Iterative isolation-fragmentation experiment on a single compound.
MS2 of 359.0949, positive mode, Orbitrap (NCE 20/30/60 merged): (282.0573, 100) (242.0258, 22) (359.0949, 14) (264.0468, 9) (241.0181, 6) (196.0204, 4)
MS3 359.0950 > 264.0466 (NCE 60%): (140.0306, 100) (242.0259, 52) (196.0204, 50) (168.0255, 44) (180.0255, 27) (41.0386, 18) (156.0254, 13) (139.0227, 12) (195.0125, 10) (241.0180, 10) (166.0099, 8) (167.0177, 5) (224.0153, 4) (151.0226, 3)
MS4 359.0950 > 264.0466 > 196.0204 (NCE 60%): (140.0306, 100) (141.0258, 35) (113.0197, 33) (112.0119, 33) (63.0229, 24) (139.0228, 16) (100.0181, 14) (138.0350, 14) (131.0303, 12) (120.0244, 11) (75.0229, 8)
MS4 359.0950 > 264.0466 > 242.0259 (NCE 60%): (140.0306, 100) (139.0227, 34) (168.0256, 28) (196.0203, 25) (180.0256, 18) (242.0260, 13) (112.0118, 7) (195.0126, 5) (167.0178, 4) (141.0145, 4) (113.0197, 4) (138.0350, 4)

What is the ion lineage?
C17H13F2N4O3+ -(C4H5N3)-> C13H8F2NO3+ -(C4H4O)-> C9H4F2NO2+
C17H13F2N4O3+ -(C4H5N3)-> C13H8F2NO3+ -(FH3)-> C13H5FNO3+
{"adduct": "[M+H]+", "formula": "C17H12F2N4O3", "smiles": "CC1COc2c(F)c(F)cc3c(=O)c(C(=O)Nc4ncccn4)cn1c23"}
